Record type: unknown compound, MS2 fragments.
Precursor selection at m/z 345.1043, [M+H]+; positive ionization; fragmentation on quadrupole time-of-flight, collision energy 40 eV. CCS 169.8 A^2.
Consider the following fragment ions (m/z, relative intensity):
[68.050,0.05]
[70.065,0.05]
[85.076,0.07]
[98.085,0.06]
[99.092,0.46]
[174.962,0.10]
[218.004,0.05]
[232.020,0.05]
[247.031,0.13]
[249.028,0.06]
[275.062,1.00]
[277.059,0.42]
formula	C15H21ClN2O3S
smiles	CC(C)C(=O)N1CCCN(S(=O)(=O)c2ccccc2Cl)CC1
name	1-[4-(2-chlorobenzenesulfonyl)-1,4-diazepan-1-yl]-2-methylpropan-1-one
